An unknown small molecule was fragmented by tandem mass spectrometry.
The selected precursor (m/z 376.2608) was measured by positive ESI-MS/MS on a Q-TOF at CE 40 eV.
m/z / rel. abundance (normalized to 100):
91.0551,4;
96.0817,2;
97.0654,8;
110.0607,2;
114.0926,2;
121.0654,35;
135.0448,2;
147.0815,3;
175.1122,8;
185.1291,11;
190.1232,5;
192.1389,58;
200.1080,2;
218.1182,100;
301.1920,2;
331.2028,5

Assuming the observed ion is [M+H]+, M is 376.2608 - 1.0073 = 375.2535 Da.
Formula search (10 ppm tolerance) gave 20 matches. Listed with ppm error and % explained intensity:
C14H33N9OS +1.7 ppm, 89%
C21H33N3O3 +3.5 ppm, 96%
C18H35ClFN5 -7.9 ppm, 85%
With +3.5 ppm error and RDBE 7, C21H33N3O3 fits the fragments better than the alternatives.
How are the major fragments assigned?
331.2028 C19H27N2O3+, loss of dimethylamine or ethylamine (C2H7N)
218.1182 C13H16NO2+, loss of C8H18N2O
192.1389 C12H18NO+, loss of C9H16N2O2
190.1232 C12H16NO+, loss of C9H18N2O2
185.1291 C9H17N2O2+, loss of C12H17NO
175.1122 C12H15O+, loss of C9H19N3O2
121.0654 C8H9O+, loss of C13H25N3O2
97.0654 C6H9O+, loss of C15H25N3O2
91.0551 C7H7+, loss of C14H27N3O3; benzyl/tropylium
Candidate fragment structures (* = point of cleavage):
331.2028 *C1(CNC(=O)N2CCCC2Cc2ccccc2OC)CCOCC1
218.1182 *C(=O)N1CCCC1Cc1ccccc1OC
192.1389 *N1CCCC1Cc1ccccc1OC
190.1232 *N1CCCC1Cc1ccccc1OC
Formula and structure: C21H33N3O3; COc1ccccc1CC1CCCN1C(=O)NCC1(N(C)C)CCOCC1
